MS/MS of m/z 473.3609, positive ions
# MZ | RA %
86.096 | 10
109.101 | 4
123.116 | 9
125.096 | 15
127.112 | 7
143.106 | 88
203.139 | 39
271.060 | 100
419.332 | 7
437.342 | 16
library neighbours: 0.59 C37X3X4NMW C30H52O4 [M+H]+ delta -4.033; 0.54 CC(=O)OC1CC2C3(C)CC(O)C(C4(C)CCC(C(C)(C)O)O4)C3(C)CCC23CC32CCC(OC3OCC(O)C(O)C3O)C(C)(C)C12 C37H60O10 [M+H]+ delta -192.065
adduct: [M+H-H2O]+
formula: C30H50O5
fragments: 437.342 C30H45O2+, 143.106 C8H15O2+, 125.096 C8H13O+
neutral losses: H4O2 (two waters) to 437.342
class: Terpene glycosides
np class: Terpenoids / Triterpenoids
name: Cycloastragenol
smiles: CC(C)(O)C1CCC(C)(C2C(O)CC3(C)C4CC(O)C5C(C)(C)C(O)CCC56CC46CCC23C)O1
main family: Fabaceae
instrument: Orbitrap ID-X
collision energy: NCE 20
